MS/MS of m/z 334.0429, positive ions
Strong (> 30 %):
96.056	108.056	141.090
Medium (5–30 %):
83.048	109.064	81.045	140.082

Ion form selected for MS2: [M+H]+
Formula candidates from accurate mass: C12H13ClFN3O3S (+1.8 ppm), C11H16N3O3PS2 (-4.3 ppm), C12H10ClF2N3O4 (+8.5 ppm); 94 CHNOPSFCl formulas within 10 ppm
What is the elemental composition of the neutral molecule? C12H13ClFN3O3S
Formula, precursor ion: C12H14ClFN3O3S+
Annotated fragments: 140.082 C6H10N3O+; 108.056 C5H6N3+; 96.056 C4H6N3+
Top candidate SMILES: COCCn1ccc(NS(=O)(=O)c2cc(F)ccc2Cl)n1
Molecule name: 2-chloro-5-fluoro-N-[1-(2-methoxyethyl)-1H-pyrazol-3-yl]benzene-1-sulfonamide
Instrument: Bruker timsTOF Pro 2
Collision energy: 40 eV
CCS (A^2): 165.2
